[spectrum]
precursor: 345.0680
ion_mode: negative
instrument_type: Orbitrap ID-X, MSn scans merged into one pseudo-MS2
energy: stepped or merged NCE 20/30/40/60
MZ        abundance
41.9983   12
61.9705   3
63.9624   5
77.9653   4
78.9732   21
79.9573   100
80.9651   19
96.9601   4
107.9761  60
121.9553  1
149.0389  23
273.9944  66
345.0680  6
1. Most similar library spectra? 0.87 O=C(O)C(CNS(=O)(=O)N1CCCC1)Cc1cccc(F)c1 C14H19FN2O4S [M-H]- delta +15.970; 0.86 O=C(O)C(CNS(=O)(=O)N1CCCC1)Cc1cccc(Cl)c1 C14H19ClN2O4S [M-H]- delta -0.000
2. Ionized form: [M-H]-
3. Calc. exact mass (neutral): 346.0754
4. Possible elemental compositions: C14H19ClN2O4S (-0.4 ppm), C11H21F2N2O2PS2 (+0.8 ppm), C8H11F5N8S (+1.5 ppm), C22H15ClO2 (-2.3 ppm), C23H10N2O2 (+3.0 ppm); 58 CHNOPSFCl formulas within 5 ppm
5. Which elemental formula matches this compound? C14H19ClN2O4S
6. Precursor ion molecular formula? C14H18ClN2O4S-
7. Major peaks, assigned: 273.9944 C10H9ClNO4S-; 149.0389 C4H9N2O2S-; 79.9573 O3S-
8. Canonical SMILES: O=C(O)C(CNS(=O)(=O)N1CCCC1)Cc1ccc(Cl)cc1
